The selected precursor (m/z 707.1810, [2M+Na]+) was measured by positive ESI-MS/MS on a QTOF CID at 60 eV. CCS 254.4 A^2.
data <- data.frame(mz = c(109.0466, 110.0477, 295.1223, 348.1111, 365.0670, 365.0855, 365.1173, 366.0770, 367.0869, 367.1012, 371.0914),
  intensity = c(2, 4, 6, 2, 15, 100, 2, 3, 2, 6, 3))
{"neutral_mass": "342.0951", "formula": "C17H15FN4OS", "precursor_ion": "C34H30F2N8NaO2S2+"}
